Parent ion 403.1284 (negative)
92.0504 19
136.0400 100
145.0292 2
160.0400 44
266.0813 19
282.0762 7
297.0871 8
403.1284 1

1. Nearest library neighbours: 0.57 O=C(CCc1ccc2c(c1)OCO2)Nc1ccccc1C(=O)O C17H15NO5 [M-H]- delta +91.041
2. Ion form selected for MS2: [M-H]-
3. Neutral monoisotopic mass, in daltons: 404.1372
4. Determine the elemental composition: C23H20N2O5
5. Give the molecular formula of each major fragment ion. 266.0813 C16H12NO3-, 160.0400 C9H6NO2-, 136.0400 C7H6NO2-
6. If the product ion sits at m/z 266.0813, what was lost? C7H7NO2
7. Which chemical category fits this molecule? Organic acids and derivatives > Carboxylic acids and derivatives > Amino acids, peptides, and analogues
8. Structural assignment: O=C(O)c1ccc(NC(=O)C(Cc2ccc(O)cc2)NC(=O)c2ccccc2)cc1
9. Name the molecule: bentiromide
10. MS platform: Orbitrap ID-X
11. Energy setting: NCE 30
